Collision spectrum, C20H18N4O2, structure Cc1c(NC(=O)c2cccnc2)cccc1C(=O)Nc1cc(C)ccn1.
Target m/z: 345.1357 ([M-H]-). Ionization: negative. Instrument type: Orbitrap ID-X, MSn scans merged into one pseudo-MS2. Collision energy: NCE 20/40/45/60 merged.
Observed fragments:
# M/Z;Abund (%);assignment
41.998;12;CNO-
107.061;30;C6H7N2-
116.051;6;C8H6N-
121.040;10;C6H5N2O-
193.077;100;C13H9N2-
237.067;14;C14H9N2O2-
266.093;31;C15H12N3O2-
345.136;67;C20H17N4O2-
